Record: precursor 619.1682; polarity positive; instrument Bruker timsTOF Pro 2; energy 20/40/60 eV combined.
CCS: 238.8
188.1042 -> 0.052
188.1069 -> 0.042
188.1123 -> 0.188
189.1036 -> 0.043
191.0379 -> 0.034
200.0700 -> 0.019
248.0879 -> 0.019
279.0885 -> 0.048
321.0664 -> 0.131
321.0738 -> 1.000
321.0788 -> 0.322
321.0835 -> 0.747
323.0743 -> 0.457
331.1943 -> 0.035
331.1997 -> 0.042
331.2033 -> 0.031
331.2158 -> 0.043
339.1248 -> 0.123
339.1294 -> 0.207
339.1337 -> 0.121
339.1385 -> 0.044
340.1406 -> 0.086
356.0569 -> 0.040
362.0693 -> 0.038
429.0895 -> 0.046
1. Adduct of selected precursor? [2M+Na]+
2. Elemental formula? C14H16ClFN2O2
3. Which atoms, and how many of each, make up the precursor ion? C28H32Cl2F2N4NaO4+
4. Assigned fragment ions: 188.1069 C12H14NO+
5. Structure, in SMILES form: CC(NC(=O)C1CCCC(=O)N1)c1cccc(Cl)c1F
